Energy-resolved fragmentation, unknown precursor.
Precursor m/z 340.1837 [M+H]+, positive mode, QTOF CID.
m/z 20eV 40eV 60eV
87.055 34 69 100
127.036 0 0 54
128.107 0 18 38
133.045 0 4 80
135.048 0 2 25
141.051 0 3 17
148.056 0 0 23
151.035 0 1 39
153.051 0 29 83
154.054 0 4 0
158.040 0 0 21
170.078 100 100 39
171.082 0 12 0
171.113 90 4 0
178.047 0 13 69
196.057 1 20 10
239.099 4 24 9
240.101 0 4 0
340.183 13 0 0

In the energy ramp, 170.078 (C9H10F2N+) starts as the base peak and 87.055 (C3H7N2O+) ends as it.
{"fragments": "239.099 C12H13F2N2O+, 196.057 C10H8F2NO+, 178.047 C10H6F2N+, 171.113 C8H15N2O2+, 170.078 C9H10F2N+, 158.040 C10H5FN+, 153.051 C9H7F2+, 151.035 C9H5F2+", "formula": "C17H23F2N3O2", "smiles": "CC(C)(C)C(=O)NCCNC(=O)N1CCc2c(F)ccc(F)c2C1", "name": "N-{2-[(5,8-difluoro-1,2,3,4-tetrahydroisoquinoline-2-carbonyl)amino]ethyl}-2,2-dimethylpropanamide"}
